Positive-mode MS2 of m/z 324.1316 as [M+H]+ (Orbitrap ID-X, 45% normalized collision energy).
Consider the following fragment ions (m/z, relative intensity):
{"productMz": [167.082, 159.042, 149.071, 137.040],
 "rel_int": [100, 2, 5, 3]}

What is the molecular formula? C16H16F3N3O. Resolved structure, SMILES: O=C(NCc1ccccc1C(F)(F)F)c1cn2c(n1)CCCC2. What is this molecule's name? N-{[2-(TRIFLUOROMETHYL)PHENYL]METHYL}-5H,6H,7H,8H-IMIDAZO[1,2-A]PYRIDINE-2-CARBOXAMIDE.
